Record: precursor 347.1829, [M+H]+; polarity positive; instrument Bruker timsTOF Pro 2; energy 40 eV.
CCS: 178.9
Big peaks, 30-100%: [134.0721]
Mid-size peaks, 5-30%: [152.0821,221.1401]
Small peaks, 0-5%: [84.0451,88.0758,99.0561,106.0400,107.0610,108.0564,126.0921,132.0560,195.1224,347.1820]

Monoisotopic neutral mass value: 346.1753. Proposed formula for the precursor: C16H23N6O3+. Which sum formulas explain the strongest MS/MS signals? 221.1401 C11H17N4O+, 152.0821 C7H10N3O+, 134.0721 C7H8N3+, 126.0921 C7H12NO+. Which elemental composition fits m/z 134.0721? C7H8N3+. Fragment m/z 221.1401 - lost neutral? C5H6N2O2. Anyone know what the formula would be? C16H22N6O3. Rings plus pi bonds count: 9. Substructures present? amide, tertiary amine, aniline nitrogen, morpholine. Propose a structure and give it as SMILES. Cc1cc(NC(=O)C(C)N2CCOC(CNc3cccnn3)C2)no1. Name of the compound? N-(5-methyl-1,2-oxazol-3-yl)-2-(2-{[(pyridazin-3-yl)amino]methyl}morpholin-4-yl)propanamide.
